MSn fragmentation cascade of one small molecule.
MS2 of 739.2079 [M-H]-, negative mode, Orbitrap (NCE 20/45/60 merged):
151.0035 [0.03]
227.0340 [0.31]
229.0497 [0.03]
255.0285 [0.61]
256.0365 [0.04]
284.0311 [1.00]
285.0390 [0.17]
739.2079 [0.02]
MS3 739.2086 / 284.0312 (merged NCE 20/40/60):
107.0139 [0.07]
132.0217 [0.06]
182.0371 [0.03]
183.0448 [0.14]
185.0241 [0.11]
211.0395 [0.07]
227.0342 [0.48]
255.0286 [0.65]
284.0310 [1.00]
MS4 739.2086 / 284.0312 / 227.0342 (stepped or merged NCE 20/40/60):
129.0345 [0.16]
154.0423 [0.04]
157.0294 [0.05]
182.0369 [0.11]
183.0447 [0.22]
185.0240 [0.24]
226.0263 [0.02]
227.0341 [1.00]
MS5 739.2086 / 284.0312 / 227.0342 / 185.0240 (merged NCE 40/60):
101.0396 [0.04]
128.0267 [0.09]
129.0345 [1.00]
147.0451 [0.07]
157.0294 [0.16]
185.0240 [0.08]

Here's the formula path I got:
C33H39O19-, minus C18H31O13 gives C15H8O6-
formula: C33H40O19
np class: Shikimates and Phenylpropanoids / Flavonoids
name: Clitorin
smiles: c1(-c2ccc(O)cc2)oc2cc(O)cc(O)c2c(=O)c1OC1OC(COC2OC(C)C(O)C(O)C2O)C(O)C(O)C1OC1OC(C)C(O)C(O)C1O
